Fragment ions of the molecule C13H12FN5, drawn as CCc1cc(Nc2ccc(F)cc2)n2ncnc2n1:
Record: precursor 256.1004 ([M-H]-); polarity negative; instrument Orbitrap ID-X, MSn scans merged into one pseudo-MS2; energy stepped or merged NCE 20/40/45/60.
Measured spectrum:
[256.1006, 1.00] "C13H11FN5-"
[214.0788, 0.42]
[66.0094, 0.09]
[83.0359, 0.05]
[90.0098, 0.04]
[41.0142, 0.04]
[65.0143, 0.04]
[241.0772, 0.02] "C12H8FN5-"
[64.0066, 0.02]
[240.0690, 0.02] "C12H7FN5-"
